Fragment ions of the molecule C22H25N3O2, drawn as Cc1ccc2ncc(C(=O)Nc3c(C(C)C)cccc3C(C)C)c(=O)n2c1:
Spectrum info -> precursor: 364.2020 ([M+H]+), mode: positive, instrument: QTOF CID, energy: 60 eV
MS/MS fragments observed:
strong (>30%): 92.0505
medium (5-30%): 119.0613 [C7H7N2+] 187.0508 [C10H7N2O2+]
weak (<5%): 110.0608
Collision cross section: 192.5
